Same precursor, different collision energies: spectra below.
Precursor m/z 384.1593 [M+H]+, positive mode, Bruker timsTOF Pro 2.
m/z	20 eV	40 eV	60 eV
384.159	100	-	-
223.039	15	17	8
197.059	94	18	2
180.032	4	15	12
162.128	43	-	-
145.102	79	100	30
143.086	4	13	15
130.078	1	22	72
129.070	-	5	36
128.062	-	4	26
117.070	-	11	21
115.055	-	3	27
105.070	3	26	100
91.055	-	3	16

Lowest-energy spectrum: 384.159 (C20H23ClN5O+) on top. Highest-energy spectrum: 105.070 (C8H9+) on top.
Question: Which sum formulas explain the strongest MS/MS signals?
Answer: 223.039 C9H8ClN4O+; 197.059 C8H10ClN4+; 180.032 C8H7ClN3+; 162.128 C11H16N+; 145.102 C11H13+; 143.086 C11H11+; 130.078 C10H10+; 129.070 C10H9+
Question: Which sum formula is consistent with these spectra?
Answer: C20H22ClN5O
Question: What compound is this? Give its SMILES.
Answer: Cc1ccc(CC2CN(C(=O)NCCc3cnc4c(Cl)cnn4c3)C2)cc1
